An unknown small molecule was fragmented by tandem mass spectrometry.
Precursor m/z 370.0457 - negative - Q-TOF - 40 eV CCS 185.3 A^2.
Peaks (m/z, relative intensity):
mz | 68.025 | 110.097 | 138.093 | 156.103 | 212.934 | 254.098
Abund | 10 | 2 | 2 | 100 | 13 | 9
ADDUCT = [M-H]-
NEUTRAL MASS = 371.0532
PRECURSOR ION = C16H18BrFNO3-
FRAGMENTS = 254.098 C16H13FNO-, 156.103 C8H14NO2-, 68.025 C4H4O-
FORMULA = C16H19BrFNO3
RDBE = 7
GROUPS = carboxylic acid; amide; benzene ring; piperidine; aryl fluoride; aryl bromide
SMILES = O=C(O)CCC1CCCN(C(=O)Cc2ccc(F)c(Br)c2)C1
NAME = 3-{1-[2-(3-bromo-4-fluorophenyl)acetyl]piperidin-3-yl}propanoic acid
